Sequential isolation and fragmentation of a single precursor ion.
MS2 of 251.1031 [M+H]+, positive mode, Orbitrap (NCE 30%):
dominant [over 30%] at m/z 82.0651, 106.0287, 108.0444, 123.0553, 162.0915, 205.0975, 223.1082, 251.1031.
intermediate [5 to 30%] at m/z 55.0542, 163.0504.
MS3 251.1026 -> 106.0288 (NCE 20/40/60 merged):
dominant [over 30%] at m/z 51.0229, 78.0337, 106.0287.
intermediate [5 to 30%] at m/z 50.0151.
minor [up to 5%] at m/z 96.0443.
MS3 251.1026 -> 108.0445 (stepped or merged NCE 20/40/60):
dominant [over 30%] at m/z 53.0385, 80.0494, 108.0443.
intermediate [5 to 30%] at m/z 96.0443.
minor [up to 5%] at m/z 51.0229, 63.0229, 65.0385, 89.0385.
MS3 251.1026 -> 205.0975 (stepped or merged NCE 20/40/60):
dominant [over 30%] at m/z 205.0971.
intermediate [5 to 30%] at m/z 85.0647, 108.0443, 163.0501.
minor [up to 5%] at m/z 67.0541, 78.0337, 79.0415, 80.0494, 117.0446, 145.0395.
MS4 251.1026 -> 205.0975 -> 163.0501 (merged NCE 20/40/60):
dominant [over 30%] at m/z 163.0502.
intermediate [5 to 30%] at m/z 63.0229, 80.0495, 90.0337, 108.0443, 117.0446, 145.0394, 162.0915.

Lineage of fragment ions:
C12H15N2O4+ -(C6H11NO3)-> C6H4NO+
C12H15N2O4+ -(C6H9NO3)-> C6H6NO+
C12H15N2O4+ -(CH2O2)-> C11H13N2O2+ -(C3H6)-> C8H7N2O2+
Formula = C12H14N2O4
Smiles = O=C(NCC1CCCO1)c1ccnc(C(=O)O)c1
